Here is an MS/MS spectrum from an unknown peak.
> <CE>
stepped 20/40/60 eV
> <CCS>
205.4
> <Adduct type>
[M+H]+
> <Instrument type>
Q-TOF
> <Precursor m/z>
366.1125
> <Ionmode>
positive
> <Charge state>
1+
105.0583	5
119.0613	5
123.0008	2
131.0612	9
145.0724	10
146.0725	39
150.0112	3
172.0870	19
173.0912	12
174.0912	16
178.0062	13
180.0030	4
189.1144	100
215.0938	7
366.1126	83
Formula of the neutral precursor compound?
C19H16ClN5O
Enter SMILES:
CC(NC(=O)c1cc2c(Cl)cccc2[nH]1)c1ccc(-n2cncn2)cc1
Identified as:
4-chloro-N-{1-[4-(1H-1,2,4-triazol-1-yl)phenyl]ethyl}-1H-indole-2-carboxamide
